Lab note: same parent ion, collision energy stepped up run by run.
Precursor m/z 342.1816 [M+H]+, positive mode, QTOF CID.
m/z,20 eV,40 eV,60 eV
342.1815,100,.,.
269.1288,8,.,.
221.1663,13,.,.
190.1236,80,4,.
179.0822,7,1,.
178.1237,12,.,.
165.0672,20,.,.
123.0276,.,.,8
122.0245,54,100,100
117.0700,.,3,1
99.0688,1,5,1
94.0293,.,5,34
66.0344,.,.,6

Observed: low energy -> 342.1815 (C19H24N3O3+) base peak; high energy -> 122.0245 (C6H4NO2+) base peak.
For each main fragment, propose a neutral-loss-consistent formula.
221.1663 C13H21N2O+, 190.1236 C12H16NO+, 178.1237 C11H16NO+, 165.0672 C8H9N2O2+, 122.0245 C6H4NO2+, 94.0293 C5H4NO+
Deduce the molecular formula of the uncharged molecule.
C19H23N3O3
Assigned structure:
CN(CC1OCCN(C)C1c1ccccc1)C(=O)c1ccc(O)nc1
Name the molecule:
6-hydroxy-N-methyl-N-{[(2S,3S)-4-methyl-3-phenylmorpholin-2-yl]methyl}pyridine-3-carboxamide
